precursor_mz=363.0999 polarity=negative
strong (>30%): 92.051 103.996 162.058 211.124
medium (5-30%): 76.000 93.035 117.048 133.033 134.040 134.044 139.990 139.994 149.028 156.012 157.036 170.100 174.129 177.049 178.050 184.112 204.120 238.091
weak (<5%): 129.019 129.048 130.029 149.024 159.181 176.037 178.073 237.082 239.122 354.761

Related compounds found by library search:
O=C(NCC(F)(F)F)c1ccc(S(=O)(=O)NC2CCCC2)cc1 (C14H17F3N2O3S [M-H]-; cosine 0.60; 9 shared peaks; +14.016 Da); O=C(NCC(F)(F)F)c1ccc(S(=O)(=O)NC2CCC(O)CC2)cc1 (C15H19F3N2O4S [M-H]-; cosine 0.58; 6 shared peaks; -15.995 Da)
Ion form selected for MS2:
[M-H]-
What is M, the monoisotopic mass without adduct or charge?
364.1068
Which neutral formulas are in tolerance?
C15H19F3N2O3S (+0.9 ppm), C19H21ClO5 (-1.6 ppm), C10H15ClF2N10O (-4.2 ppm), C16H26FO2PS2 (-6.6 ppm), C19H19F2O3P (+8.8 ppm); 126 CHNOPSFCl formulas within 10 ppm
Assigned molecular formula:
C15H19F3N2O3S
Proposed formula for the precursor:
C15H18F3N2O3S-
Assign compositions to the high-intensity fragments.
139.994 C6H4O2S-, 103.996 C3F2NO-, 92.051 C6H6N-
Which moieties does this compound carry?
amide, sulfonamide, benzene ring, trifluoromethyl
Molecular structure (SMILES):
O=C(NCC(F)(F)F)c1ccc(S(=O)(=O)NC2CCCCC2)cc1
Instrument:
Bruker timsTOF Pro 2
Which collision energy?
60 eV
Collision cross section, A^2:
188.2
